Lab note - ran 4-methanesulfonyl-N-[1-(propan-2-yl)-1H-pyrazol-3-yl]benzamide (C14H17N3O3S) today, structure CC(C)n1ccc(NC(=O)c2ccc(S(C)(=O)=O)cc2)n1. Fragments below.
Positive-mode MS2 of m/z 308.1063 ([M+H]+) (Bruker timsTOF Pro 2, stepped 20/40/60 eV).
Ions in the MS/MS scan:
93.0342 <56> / 121.0295 <241> /
142.0534 <39> / 157.0641 <80> /
169.0642 <413> / 183.0121 <278> "C8H7O3S+" /
185.0593 <86> / 248.0497 <910> "C11H10N3O2S+" /
266.0602 <785> "C11H12N3O3S+" / 290.0967 <163> "C14H16N3O2S+" /
308.1074 <1000> "C14H18N3O3S+"
CCS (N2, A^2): 179.3
